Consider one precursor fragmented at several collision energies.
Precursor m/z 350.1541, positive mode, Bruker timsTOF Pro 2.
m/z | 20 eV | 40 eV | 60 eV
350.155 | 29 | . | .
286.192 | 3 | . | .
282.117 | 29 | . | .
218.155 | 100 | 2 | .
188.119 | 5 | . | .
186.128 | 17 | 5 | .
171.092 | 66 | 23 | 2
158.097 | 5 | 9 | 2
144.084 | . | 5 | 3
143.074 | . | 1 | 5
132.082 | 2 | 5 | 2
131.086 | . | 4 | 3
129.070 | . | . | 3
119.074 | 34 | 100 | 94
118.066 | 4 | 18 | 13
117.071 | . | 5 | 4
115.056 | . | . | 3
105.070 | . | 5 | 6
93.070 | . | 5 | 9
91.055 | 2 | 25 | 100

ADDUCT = [M+H]+
FORMULA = C17H23N3O3S
SMILES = COCC1(S(=O)(=O)NCc2ccc(Cn3cccn3)cc2)CCC1
